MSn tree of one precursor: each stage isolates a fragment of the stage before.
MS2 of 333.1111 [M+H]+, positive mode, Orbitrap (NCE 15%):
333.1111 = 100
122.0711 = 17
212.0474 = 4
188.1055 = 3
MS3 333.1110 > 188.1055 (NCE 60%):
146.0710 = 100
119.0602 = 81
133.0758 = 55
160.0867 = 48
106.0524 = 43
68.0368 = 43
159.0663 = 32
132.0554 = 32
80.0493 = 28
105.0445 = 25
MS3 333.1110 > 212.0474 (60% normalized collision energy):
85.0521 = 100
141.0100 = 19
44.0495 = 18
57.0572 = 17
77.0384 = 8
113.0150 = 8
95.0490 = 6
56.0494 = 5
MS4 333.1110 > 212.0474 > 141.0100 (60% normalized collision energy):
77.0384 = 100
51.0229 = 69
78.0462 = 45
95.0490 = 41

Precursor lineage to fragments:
C16H18ClN4O2+ -(C6H6ClO2)-> C10H12N4+
C16H18ClN4O2+ -(C6H7N3)-> C10H11ClNO2+ -(C3H5NO)-> C7H6ClO+
{"formula": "C16H17ClN4O2", "smiles": "Cc1cc2n(CCNC(=O)COc3ccc(Cl)cc3)ccn2n1"}
